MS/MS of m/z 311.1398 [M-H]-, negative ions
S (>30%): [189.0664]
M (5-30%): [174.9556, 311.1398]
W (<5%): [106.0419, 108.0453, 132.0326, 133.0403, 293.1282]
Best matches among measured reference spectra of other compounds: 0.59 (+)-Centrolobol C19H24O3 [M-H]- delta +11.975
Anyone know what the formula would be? C18H20N2O3
Q: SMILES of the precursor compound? c1cc(OC)ccc1CC(C)(O)CNc1nc2ccccc2o1
MS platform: Orbitrap ID-X
CE: NCE 20%
